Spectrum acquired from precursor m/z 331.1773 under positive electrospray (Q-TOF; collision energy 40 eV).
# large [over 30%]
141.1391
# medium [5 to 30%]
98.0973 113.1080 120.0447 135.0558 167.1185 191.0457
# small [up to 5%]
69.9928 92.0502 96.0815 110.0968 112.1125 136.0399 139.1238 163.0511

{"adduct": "[M+H]+", "neutral_mass": "330.1692", "candidate_formulas": "C17H22N4O3 (+2.5 ppm), C9H27ClN8OS (-5.1 ppm), C22H22N2O (-9.7 ppm); 39 CHNOPSFCl formulas within 10 ppm", "formula": "C17H22N4O3", "fragments": "191.0457 C9H7N2O3+, 167.1185 C9H15N2O+, 141.1391 C8H17N2+, 135.0558 C7H7N2O+, 120.0447 C7H6NO+, 113.1080 C6H13N2+, 98.0973 C6H12N+, 96.0815 C6H10N+", "smiles": "Cc1occc1-c1cc(NC(=O)N2CCC3CCC(C2)N3C)no1"}
